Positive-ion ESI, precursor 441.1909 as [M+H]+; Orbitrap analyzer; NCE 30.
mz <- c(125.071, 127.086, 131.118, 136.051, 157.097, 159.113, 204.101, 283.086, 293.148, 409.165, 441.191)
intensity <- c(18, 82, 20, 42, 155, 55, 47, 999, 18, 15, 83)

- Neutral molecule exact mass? 440.1842
- What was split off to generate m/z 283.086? C7H14N2O2
- Write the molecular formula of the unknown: C18H28N6O5S
- IHD? 8
- In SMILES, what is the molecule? C1CN(C(=O)Nc2ccc(N3CCN(S(C)(=O)=O)CC3)nc2)CC(=O)N1CCOC
